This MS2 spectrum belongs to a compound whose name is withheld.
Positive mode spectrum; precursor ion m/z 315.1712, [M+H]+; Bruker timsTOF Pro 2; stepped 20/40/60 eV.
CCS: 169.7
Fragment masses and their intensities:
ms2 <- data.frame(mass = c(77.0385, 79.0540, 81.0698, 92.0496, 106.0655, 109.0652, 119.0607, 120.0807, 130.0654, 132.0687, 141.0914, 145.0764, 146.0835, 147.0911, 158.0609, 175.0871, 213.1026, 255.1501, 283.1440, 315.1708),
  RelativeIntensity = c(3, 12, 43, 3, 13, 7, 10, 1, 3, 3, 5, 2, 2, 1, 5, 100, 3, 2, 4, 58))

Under [M+H]+, neutral M equals 315.1712 - 1.0073 = 314.1639 Da.
Candidate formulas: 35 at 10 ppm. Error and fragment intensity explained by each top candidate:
C11H22N8OS +0.6 ppm, 91%
C18H22N2O3 +2.8 ppm, 99%
C12H23N6O2P +6.1 ppm, 96%
C11H19FN8O2 +7.7 ppm, 97%
C13H20F2N6O -8.7 ppm, 92%
Final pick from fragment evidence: C18H22N2O3, at +2.8 ppm, RDBE 9.
Annotated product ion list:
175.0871 C10H11N2O+, loss of C8H12O2
109.0652 C7H9O+, loss of C11H14N2O2
106.0655 C7H8N+, loss of C11H15NO3
81.0698 C6H9+, loss of C12H14N2O3
79.0540 C6H7+, loss of C12H16N2O3
We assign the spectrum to methyl 4-{[3-(4-methyl-1,3-oxazol-2-yl)phenyl]amino}cyclohexane-1-carboxylate, formula C18H22N2O3, SMILES COC(=O)C1CCC(Nc2cccc(-c3nc(C)co3)c2)CC1.
